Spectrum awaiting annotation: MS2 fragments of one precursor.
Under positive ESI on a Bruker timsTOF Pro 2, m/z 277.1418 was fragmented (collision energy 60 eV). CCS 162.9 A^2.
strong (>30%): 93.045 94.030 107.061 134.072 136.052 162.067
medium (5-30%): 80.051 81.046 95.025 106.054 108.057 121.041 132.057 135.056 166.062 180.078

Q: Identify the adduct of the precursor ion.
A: [M+H]+
Q: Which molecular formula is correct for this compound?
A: C12H16N6O2
Q: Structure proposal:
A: CCOC(=O)c1cnc(NCCn2ccnn2)nc1C
Q: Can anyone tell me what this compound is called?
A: ethyl 4-methyl-2-{[2-(1H-1,2,3-triazol-1-yl)ethyl]amino}pyrimidine-5-carboxylate
